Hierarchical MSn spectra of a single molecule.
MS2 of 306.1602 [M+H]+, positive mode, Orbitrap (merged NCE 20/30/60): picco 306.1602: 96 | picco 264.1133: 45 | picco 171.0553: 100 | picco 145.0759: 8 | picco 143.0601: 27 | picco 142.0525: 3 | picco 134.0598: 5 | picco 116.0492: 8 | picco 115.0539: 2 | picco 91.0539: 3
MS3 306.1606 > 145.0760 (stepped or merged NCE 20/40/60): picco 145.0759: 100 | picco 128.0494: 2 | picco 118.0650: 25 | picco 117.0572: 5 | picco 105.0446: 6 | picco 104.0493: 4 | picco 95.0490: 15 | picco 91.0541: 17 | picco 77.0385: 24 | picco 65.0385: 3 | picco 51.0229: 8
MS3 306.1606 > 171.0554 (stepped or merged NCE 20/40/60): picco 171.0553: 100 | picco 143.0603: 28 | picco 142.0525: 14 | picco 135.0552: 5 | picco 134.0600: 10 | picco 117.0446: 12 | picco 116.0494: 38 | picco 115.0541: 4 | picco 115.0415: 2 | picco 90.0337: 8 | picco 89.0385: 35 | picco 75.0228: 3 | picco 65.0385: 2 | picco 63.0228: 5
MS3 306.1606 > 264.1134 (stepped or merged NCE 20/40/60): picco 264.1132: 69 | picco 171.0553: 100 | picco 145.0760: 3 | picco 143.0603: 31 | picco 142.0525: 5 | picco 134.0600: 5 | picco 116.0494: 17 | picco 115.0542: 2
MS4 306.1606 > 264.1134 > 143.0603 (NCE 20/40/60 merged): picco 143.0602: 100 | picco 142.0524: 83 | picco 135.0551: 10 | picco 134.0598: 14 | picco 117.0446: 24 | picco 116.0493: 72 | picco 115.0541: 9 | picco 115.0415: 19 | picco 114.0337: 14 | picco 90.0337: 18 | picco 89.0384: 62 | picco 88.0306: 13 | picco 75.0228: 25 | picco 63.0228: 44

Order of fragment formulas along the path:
C19H20N3O+ -(C10H11NO)-> C9H9N2+
C19H20N3O+ -(C9H13N)-> C10H7N2O+
C19H20N3O+ -(C3H6)-> C16H14N3O+ -(C7H7NO)-> C9H7N2+
State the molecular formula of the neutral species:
C19H19N3O
Which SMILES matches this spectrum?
c1cc(C(=O)Nc2cccc(C(C)C)c2)ccc1-n1cccn1
